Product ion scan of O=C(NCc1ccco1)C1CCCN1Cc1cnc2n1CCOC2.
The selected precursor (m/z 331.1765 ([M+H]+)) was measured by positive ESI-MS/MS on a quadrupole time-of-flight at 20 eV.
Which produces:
strong (>30%): 137.0714 331.1773
medium (5-30%): 195.1131 207.1132
CCS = 167.4
